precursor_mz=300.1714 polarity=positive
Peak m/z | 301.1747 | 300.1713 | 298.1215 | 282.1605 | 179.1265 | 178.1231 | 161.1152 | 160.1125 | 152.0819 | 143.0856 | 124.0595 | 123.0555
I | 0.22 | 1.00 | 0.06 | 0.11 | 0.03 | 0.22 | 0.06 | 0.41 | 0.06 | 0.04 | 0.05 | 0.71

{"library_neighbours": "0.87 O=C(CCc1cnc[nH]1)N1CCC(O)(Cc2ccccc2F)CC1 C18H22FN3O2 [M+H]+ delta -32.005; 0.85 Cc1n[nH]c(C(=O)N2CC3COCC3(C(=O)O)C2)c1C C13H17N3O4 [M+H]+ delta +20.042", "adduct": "[M+H]+", "candidate_formulas": "C17H21N3O2 (+2.5 ppm), C10H26FN5S2 (+9.2 ppm), C12H19F2N7 (-9.6 ppm); 22 CHNOPSFCl formulas within 10 ppm", "formula": "C17H21N3O2", "fragments": "282.1605 C17H20N3O+; 178.1231 C11H16NO+; 160.1125 C11H14N+; 152.0819 C7H10N3O+; 143.0856 C11H11+; 123.0555 C6H7N2O+", "neutral_losses": "H2O (water) to 282.1605", "name": "[1-(4,5-dimethyl-1H-pyrazole-3-carbonyl)-3-phenylpyrrolidin-3-yl]methanol", "smiles": "Cc1[nH]nc(C(=O)N2CCC(CO)(c3ccccc3)C2)c1C", "instrument": "Bruker timsTOF Pro 2", "collision_energy": "20 eV", "ccs": "172.3"}
